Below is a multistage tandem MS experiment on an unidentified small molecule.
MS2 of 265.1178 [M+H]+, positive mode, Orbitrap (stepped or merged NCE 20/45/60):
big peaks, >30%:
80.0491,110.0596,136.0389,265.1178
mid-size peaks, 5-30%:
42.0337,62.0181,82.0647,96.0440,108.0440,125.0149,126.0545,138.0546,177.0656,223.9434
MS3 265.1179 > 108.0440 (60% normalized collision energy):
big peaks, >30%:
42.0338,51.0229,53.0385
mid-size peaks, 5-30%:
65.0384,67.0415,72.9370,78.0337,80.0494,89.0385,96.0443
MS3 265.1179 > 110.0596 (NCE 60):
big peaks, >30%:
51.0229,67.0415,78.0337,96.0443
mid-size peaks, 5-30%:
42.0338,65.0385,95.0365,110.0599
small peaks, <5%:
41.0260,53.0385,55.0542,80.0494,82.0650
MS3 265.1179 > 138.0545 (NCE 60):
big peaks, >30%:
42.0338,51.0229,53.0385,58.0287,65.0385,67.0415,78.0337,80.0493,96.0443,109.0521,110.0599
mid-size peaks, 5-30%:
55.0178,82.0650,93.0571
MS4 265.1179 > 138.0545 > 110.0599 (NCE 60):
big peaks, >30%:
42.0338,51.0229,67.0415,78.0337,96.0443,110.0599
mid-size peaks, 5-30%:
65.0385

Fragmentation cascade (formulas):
C13H17N2O4+ -(C7H11NO3)-> C6H6NO+
C13H17N2O4+ -(C7H9NO3)-> C6H8NO+
C13H17N2O4+ -(C6H9NO2)-> C7H8NO2+ -(CO)-> C6H8NO+
Formula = C13H16N2O4
Smiles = Cn1ccc(C(=O)N2CCC(C(=O)O)CC2)cc1=O
